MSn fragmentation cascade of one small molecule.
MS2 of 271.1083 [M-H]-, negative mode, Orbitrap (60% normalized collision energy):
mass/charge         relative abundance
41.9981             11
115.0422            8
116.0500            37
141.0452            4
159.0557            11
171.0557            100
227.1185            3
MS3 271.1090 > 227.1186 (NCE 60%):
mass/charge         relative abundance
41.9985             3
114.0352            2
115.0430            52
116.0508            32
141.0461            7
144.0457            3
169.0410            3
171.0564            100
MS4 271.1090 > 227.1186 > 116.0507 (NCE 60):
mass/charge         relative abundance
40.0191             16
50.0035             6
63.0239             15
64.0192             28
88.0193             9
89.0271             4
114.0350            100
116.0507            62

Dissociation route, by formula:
C15H15N2O3- -(CO2)-> C14H15N2O- -(C6H9NO)-> C8H6N-
Formula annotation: C15H16N2O3
SMILES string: c12cc[nH]c1cc(C(=O)N1CCCC1CC(=O)O)cc2
